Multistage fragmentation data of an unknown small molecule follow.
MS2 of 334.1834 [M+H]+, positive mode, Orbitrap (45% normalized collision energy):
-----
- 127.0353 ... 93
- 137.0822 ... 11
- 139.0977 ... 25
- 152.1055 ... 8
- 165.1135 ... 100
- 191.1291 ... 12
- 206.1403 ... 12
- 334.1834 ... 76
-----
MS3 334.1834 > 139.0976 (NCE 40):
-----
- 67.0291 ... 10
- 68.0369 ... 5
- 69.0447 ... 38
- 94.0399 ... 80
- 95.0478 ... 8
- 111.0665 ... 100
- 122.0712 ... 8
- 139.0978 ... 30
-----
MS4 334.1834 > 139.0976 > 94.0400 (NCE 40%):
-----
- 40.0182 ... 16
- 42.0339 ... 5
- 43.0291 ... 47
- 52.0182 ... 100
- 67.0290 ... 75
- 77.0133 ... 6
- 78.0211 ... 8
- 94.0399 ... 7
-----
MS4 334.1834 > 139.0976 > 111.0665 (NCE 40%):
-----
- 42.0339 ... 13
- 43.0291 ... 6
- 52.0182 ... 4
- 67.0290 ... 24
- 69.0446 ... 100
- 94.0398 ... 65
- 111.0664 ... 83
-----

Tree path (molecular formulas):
C17H22F2N5+ -(C11H11F2N)-> C6H11N4+ -(C2H7N)-> C4H4N3+
C17H22F2N5+ -(C11H11F2N)-> C6H11N4+ -(C2H4)-> C4H7N4+
{"formula": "C17H21F2N5", "smiles": "c1(F)ccc(CN2CCN(c3ccnc(NCC)n3)CC2)c(F)c1"}
